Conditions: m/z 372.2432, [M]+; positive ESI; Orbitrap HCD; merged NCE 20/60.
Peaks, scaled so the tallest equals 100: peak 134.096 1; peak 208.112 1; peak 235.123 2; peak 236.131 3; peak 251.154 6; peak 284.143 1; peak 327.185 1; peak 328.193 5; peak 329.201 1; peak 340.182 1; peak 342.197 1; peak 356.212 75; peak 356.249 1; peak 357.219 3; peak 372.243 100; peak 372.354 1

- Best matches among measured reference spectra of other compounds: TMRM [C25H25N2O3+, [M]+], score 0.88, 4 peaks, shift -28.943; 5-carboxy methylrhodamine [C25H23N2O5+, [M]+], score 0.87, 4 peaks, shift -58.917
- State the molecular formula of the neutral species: C25H30N3+
- Determine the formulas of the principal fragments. 356.212 C24H26N3+; 328.193 C23H24N2+; 251.154 C17H19N2+
- Tentative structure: CN(C)c1ccc(C(=C2C=CC(=[N+](C)C)C=C2)c2ccc(N(C)C)cc2)cc1
- Common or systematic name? Gentian violet cation
